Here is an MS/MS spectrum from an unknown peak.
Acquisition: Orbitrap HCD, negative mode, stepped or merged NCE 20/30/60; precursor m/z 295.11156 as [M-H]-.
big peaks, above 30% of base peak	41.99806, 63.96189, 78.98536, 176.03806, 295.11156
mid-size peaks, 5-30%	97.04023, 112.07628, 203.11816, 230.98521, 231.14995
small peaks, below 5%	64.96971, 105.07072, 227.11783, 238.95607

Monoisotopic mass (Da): 296.1195. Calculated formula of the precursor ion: C14H19N2O3S-. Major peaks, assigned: 231.14995 C14H19N2O-, 203.11816 C12H15N2O-, 176.03806 C6H10NO3S-, 112.07628 C6H10NO-, 97.04023 C4H5N2O-, 78.98536 CH3O2S-, 63.96189 O2S-, 41.99806 CNO-. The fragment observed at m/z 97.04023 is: C4H5N2O-. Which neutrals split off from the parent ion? O2S (sulfur dioxide) to 231.14995. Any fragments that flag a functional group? 41.99806 = cyanate. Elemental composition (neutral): C14H20N2O3S. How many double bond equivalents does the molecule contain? 6. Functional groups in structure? amide; secondary amine; benzene ring. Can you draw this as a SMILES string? Cc1cccc(CNC2(C(N)=O)CCS(=O)(=O)CC2)c1. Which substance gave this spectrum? 4-{[(3-methylphenyl)methyl]amino}-1,1-dioxo-1lambda6-thiane-4-carboxamide.
